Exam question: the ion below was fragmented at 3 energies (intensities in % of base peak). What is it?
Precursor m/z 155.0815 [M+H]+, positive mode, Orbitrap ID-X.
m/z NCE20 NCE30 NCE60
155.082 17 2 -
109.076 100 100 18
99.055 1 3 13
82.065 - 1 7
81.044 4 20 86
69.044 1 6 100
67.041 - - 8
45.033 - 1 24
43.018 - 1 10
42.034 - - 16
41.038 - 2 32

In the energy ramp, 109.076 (C6H9N2+) starts as the base peak and 69.044 (C3H5N2+) ends as it.
1. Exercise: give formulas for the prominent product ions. 109.076 C6H9N2+; 99.055 C4H7N2O+; 81.044 C4H5N2+; 69.044 C3H5N2+; 45.033 C2H5O+; 41.038 C3H5+
2. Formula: C7H10N2O2
3. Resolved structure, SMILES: C(CC)(C(=O)O)n1cccn1
4. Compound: 2-(1H-pyrazol-1-yl)butanoic acid
